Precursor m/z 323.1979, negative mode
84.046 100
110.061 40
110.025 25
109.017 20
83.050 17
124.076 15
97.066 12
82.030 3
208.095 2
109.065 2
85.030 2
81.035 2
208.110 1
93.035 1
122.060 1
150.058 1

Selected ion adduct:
[M-H]-
Identify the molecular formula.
C17H28N2O4
What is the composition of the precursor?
C17H27N2O4-
Which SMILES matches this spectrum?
O=C(NC1CCCOCC1)C1CC1C(=O)NC1CCCOCC1
Instrument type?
Bruker timsTOF Pro 2
CE:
60 eV
Collision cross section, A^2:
183.0
